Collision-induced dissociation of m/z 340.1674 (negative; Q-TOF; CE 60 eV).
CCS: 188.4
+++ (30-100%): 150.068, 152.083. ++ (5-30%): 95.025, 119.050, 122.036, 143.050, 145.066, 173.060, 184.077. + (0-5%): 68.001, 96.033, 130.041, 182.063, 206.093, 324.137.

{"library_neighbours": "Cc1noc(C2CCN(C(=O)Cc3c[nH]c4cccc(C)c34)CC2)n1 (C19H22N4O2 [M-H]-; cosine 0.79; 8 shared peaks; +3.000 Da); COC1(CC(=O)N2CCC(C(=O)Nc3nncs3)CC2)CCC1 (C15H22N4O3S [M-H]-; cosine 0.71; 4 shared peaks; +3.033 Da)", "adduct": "[M-H]-", "candidate_formulas": "C12H23N9OS (+0.1 ppm), C19H23N3O3 (+2.2 ppm), C14H29F2N3S2 (-7.1 ppm), C13H28ClN3O5 (+8.6 ppm); 41 CHNOPSFCl formulas within 10 ppm", "formula": "C19H23N3O3", "groups": "amide, phenol, benzene ring, piperidine", "name": "5-[4-(3-methyl-1,2,4-oxadiazol-5-yl)piperidine-1-carbonyl]-5,6,7,8-tetrahydronaphthalen-1-ol", "smiles": "Cc1noc(C2CCN(C(=O)C3CCCc4c(O)cccc43)CC2)n1"}
